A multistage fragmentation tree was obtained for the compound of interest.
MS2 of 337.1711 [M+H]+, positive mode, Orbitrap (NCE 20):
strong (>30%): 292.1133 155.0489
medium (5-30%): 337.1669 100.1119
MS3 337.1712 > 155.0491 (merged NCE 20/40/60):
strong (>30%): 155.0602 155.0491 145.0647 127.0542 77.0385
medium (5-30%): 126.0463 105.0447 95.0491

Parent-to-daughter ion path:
C21H22FN2O+ -(C10H15FN2)-> C11H7O+
Q: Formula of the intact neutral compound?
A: C21H21FN2O
Q: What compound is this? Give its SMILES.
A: CN(C)C(CNC(=O)c1ccc2ccccc2c1)c1ccc(F)cc1
